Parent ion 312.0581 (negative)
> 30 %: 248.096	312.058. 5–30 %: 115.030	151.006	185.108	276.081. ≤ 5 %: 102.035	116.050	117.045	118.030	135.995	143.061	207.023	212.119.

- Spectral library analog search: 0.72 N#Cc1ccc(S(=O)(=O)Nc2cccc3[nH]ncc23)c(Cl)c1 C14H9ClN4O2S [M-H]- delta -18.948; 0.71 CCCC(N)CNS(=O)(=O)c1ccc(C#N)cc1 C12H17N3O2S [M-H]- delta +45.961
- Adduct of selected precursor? [M-H]-
- Formula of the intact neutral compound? C13H16ClN3O2S
- Structure, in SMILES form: N#Cc1ccc(S(=O)(=O)NCCC2CCCN2)c(Cl)c1
- Instrument: Bruker timsTOF Pro 2
- CE: stepped 20/40/60 eV
- CCS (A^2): 168.8
